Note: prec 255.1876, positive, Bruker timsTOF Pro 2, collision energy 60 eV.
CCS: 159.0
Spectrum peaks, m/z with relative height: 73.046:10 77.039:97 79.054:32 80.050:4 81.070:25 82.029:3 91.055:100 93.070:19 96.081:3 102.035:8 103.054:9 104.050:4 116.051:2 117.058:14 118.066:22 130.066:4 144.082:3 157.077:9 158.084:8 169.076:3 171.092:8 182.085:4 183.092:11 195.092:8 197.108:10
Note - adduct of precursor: [M+H]+
How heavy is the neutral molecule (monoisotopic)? 254.1794
Composition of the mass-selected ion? C14H24FN2O+
Label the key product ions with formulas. 118.066 C8H8N+; 117.058 C8H7N+; 93.070 C7H9+; 91.055 C7H7+; 81.070 C6H9+; 79.054 C6H7+; 77.039 C6H5+; 73.046 C4H6F+
Annotate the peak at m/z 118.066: C8H8N+
Precursor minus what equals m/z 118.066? C6H16FNO
What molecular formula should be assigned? C14H23FN2O
What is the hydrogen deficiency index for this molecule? 4
Anyone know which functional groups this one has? amide; primary amine; piperidine
Structure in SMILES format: CC1(F)CCN(C(=O)C2CC3CC(N)C3C2)CC1
